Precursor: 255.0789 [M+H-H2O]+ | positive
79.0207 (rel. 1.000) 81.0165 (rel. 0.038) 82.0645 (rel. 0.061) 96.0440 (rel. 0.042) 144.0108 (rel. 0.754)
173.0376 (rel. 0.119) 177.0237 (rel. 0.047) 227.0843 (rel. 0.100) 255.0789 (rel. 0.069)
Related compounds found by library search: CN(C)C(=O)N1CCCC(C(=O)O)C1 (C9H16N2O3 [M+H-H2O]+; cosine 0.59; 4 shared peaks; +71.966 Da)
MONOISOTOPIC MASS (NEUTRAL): 272.0831
Possible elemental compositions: C13H17ClO4 (+2.4 ppm), C11H19ClF2OS (+3.2 ppm), C11H16N2O4S (-3.3 ppm); 20 CHNOPSFCl formulas within 5 ppm
Provide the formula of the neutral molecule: C11H16N2O4S
Formula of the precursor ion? C11H15N2O3S+
Annotated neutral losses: CO (carbon monoxide) to 227.0843
Groups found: carboxylic acid; sulfonamide; piperidine
What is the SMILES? C1CN(S(=O)(=O)c2ccn(C)c2)CCC1C(=O)O
Identified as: 1-[(1-methyl-1H-pyrrol-3-yl)sulfonyl]piperidine-4-carboxylic acid
Instrument: Orbitrap ID-X
Energy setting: 20% (normalized)
